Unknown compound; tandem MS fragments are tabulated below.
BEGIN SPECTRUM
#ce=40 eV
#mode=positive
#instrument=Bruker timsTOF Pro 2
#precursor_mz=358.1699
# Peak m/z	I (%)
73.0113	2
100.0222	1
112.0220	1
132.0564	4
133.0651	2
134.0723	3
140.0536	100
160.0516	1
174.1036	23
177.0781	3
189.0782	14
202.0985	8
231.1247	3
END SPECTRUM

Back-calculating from [M+H]+, 358.1699 - 1.0073 yields a neutral mass of 357.1626 Da.
Mass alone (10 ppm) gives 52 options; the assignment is C18H23N5OS, error +0.8 ppm, RDBE 10.
Sub-formulas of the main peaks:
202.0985 C11H12N3O+, loss of C7H12N2S
189.0782 C9H9N4O+, loss of C9H15NS
174.1036 C10H12N3+, loss of C8H12N2OS
140.0536 C7H10NS+, loss of C11H14N4O
134.0723 C7H8N3+, loss of C11H16N2OS
132.0564 C7H6N3+, loss of C11H18N2OS
Observed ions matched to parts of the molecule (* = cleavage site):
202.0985 *C(=O)c1cc(C)nc2c1cnn2C(C)C
189.0782 *CNC(=O)c1cc(C)nc2c1cnn2*
174.1036 *c1cc(C)nc2c1cnn2C(C)C
140.0536 *CC(C)c1ncc(C)s1
Spectrum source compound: n1(C(C)C)ncc2c(C(=O)NCC(C)c3ncc(C)s3)cc(C)nc21, C18H23N5OS.
